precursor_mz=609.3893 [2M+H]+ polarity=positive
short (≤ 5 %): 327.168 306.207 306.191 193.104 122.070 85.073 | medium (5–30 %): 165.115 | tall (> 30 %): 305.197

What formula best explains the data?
C16H24N4O2
Which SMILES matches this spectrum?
O=C(C(O)C1CCCCC1)N1CCn2c(nnc2C2CC2)C1
Which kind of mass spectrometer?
Bruker timsTOF Pro 2
Energy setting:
stepped 20/40/60 eV
CCS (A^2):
249.6
